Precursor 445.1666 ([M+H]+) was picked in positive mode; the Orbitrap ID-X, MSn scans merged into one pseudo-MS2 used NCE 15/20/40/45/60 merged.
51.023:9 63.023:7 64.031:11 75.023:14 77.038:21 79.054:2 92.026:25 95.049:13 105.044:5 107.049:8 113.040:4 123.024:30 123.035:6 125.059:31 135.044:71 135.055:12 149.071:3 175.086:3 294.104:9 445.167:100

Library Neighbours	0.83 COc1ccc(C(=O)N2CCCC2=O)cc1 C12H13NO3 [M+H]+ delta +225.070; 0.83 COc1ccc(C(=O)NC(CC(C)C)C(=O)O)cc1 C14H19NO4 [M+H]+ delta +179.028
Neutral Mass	444.1598
Formula	C25H21FN4O3
Rdbe	17
Groups	amide, methoxy, benzene ring, pyrazole, aryl fluoride
Smiles	COc1cccc(C(=O)NN=C(c2ccccc2F)c2c(C)[nH]n(-c3ccccc3)c2=O)c1
